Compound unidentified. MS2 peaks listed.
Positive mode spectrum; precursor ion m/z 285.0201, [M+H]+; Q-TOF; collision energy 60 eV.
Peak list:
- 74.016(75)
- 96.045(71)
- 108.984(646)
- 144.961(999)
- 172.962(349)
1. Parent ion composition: C12H11Cl2N2O2+
2. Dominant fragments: 144.961 C6H3Cl2+; 108.984 C6H2Cl+; 74.016 C6H2+
3. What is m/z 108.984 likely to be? C6H2Cl+
4. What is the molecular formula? C12H10Cl2N2O2
5. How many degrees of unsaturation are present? 8
6. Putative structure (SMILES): Cc1cnc(CNC(=O)c2cc(Cl)ccc2Cl)o1
